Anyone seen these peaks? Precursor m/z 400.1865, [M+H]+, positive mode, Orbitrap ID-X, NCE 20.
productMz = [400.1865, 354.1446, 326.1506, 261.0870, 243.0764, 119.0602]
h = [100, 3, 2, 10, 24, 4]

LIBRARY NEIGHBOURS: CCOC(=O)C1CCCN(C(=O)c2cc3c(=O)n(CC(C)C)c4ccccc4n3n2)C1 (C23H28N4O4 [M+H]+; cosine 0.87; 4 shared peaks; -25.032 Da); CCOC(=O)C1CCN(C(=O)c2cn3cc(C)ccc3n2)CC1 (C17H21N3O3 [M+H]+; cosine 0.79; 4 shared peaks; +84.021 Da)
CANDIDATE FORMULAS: C21H25N3O5 (-0.5 ppm), C13H27ClFN7O4 (-1.2 ppm), C16H28F3N3O3S (-2.8 ppm), C20H28F2NO3P (+4.4 ppm); 43 CHNOPSFCl formulas within 5 ppm
FORMULA: C21H25N3O5
PRECURSOR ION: C21H26N3O5+
FRAGMENTS: 261.0870 C13H13N2O4+; 243.0764 C13H11N2O3+
SMILES: CCOC(=O)C1CCN(C(=O)c2nn(-c3ccc(C)cc3)c(=O)cc2OC)CC1
